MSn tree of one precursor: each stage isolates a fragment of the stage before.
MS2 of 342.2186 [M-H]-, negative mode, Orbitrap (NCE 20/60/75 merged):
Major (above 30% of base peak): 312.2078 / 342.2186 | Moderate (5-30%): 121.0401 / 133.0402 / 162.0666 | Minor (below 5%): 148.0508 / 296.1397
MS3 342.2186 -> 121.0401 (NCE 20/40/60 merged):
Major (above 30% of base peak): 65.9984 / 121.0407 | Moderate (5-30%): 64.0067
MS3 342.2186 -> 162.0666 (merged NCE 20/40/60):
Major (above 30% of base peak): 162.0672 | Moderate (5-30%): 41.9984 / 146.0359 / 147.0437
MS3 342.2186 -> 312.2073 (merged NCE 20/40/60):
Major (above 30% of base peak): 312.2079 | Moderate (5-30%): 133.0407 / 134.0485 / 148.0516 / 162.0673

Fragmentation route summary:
C20H28N3O2- -(C14H23NO)-> C6H5N2O-
C20H28N3O2- -(C12H20O)-> C8H8N3O-
C20H28N3O2- -(CH2O)-> C19H26N3O-
formula	C20H29N3O2
smiles	CN(CC12CC3CC(CC(C3)C1)C2)C(=O)c1cn[nH]c1C1CCOC1
